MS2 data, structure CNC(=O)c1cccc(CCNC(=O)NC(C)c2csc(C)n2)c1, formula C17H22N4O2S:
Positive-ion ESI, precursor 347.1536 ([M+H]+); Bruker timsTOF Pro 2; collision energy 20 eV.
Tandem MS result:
mz <- c(126.0375, 143.0642, 148.0764, 162.0918, 169.0434, 179.1185, 205.0979, 222.1247, 347.1543)
intensity <- c(100, 55, 2, 2, 9, 15, 11, 7, 5)
annotation <- c("C6H8NS+", "C6H11N2S+", "C9H10NO+", "C10H12NO+", "C7H9N2OS+", "C10H15N2O+", "C11H13N2O2+", "C11H16N3O2+", "C17H23N4O2S+")
Collision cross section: 173.3
